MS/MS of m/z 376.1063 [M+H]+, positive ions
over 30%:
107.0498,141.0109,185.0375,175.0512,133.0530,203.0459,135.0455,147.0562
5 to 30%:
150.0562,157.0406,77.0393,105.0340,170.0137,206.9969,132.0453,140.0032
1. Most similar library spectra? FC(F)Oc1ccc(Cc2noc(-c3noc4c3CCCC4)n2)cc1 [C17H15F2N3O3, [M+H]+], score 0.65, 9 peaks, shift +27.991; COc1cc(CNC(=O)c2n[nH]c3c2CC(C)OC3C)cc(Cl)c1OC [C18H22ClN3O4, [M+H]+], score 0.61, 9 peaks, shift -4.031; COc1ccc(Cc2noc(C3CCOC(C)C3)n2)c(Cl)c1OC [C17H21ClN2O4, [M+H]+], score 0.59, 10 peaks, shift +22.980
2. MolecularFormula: C18H18ClN3O4
3. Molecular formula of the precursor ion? C18H19ClN3O4+
4. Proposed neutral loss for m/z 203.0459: C8H12ClNO
5. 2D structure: COc1ccc(Cc2noc(-c3noc4c3CCCC4)n2)c(Cl)c1OC
6. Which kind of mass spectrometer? Bruker timsTOF Pro 2
7. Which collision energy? 60 eV
8. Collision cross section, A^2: 188.3
